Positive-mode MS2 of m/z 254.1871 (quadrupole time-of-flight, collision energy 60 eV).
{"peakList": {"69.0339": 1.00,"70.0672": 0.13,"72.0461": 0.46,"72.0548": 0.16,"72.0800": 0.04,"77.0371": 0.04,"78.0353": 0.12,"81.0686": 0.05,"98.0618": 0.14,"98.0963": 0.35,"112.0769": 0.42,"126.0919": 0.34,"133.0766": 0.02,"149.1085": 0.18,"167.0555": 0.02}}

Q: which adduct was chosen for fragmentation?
[M+H]+
What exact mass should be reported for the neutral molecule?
253.1790
Deduce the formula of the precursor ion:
C13H24N3O2+
What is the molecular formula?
C13H23N3O2
Which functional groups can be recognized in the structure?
amide; lactam; secondary amine; piperazine
SMILES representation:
CC1CC(=O)NC(C(=O)N2CCNC(C)(C)C2)C1
